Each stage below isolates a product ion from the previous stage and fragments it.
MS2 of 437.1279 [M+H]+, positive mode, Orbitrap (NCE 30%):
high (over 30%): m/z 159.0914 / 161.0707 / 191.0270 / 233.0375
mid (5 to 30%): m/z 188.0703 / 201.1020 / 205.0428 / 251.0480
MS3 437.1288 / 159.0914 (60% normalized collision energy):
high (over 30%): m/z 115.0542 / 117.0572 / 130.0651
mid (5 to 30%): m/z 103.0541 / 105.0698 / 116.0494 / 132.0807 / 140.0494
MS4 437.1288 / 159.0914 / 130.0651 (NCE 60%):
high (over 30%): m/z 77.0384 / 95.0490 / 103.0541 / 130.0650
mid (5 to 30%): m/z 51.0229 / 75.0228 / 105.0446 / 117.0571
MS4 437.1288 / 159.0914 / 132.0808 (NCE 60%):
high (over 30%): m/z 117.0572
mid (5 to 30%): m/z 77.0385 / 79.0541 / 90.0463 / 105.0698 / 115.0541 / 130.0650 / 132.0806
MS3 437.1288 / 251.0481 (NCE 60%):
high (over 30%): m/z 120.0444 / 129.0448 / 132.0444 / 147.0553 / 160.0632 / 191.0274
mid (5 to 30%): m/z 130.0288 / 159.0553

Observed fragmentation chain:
C22H21N4O4S+, minus C12H10N2O4S gives C10H11N2+, minus CH3N gives C9H8N+
C22H21N4O4S+, minus C12H10N2O4S gives C10H11N2+, minus CHN gives C9H10N+
Identify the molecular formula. C22H20N4O4S. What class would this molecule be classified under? Organic acids and derivatives / Carboxylic acids and derivatives. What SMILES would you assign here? O=C(CCSc1nc(=O)c2ccccc2[nH]1)NC(Cc1c[nH]c2ccccc12)C(=O)O.
